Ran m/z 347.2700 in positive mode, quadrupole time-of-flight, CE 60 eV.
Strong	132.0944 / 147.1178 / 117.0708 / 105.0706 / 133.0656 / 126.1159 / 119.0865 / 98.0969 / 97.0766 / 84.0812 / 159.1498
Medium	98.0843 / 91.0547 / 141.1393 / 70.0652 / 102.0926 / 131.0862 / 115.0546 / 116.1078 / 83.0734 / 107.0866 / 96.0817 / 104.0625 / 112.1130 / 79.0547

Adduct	[M+H]+
Neutral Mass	346.2620
Formula	C21H34N2O2
Fragments	147.1178 C11H15+, 132.0944 C10H12+, 117.0708 C9H9+
Smiles	CC(O)CN1CCN(C(=O)CCc2ccc(C(C)(C)C)cc2)C(C)C1
